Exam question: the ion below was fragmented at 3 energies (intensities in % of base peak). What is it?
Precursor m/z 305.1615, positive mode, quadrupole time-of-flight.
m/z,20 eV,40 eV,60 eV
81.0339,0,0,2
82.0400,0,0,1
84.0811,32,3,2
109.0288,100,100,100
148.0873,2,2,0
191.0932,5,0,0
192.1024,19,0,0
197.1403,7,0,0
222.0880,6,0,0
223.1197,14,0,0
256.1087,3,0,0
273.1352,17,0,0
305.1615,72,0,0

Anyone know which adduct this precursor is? [M+H]+
Which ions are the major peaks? 273.1352 C14H17N4O2+, 223.1197 C10H15N4O2+, 192.1024 C11H14NO2+, 109.0288 C6H5O2+, 84.0811 C5H10N+
Which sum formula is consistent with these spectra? C15H20N4O3
Compound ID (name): 2-[3-(methoxymethyl)-1H-1,2,4-triazol-5-yl]-1-(2-methylfuran-3-carbonyl)piperidine
Report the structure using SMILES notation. COCc1n[nH]c(C2CCCCN2C(=O)c2ccoc2C)n1
